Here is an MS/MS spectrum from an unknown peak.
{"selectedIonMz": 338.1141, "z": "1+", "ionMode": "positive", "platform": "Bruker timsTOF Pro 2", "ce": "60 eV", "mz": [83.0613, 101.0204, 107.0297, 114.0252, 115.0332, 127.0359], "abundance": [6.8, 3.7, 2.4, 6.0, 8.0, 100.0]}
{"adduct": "[M+H]+", "formula": "C16H17F2N3OS", "smiles": "Cn1ccnc1SC1CCCN(Cc2ccc(F)cc2F)C1=O"}
